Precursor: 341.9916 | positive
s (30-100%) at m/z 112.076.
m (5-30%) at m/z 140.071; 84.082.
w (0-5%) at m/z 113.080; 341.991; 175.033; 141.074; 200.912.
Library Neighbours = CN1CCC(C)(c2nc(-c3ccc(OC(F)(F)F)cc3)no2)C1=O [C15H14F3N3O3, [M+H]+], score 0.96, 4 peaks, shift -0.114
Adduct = [M+H]+
Formula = C12H12BrN3O2S
Smiles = CNC(=O)C1(c2nc(-c3cc(Br)cs3)no2)CCC1
Instrument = Bruker timsTOF Pro 2
Collision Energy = stepped 20/40/60 eV
Ccs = 171.7
